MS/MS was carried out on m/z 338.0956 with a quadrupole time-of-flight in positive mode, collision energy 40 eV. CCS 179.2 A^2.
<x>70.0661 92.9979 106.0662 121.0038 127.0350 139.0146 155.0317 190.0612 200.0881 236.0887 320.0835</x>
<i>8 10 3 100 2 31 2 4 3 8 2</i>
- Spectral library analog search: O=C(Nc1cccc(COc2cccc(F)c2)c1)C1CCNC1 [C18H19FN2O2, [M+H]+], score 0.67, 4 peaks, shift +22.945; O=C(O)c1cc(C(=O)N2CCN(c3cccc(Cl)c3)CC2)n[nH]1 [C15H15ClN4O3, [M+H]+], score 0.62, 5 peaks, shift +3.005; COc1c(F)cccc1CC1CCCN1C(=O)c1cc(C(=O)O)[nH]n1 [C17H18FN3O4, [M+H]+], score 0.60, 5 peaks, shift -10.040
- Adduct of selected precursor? [M+H]+
- Determine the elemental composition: C15H13F2N3O4
- Which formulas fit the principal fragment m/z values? 190.0612 C9H8N3O2+, 121.0038 C5HN2O2+, 70.0661 C4H8N+
- Substructure-indicative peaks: 70.0661 = pyrrolinium (proline/pyrrolidine immonium)
- Common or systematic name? 3-[3-(3,5-difluorophenoxy)pyrrolidine-1-carbonyl]-1H-pyrazole-5-carboxylic acid
- Structure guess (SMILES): O=C(O)c1cc(C(=O)N2CCC(Oc3cc(F)cc(F)c3)C2)n[nH]1
